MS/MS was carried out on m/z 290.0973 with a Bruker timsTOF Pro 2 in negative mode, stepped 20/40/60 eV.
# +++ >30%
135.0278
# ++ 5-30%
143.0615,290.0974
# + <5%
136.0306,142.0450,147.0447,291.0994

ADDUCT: [M-H]-
NEUTRAL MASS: 291.1041
FORMULA: C14H17N3O2S
SMILES: CC(C)c1nsc(NC(Cc2ccccc2)C(=O)O)n1
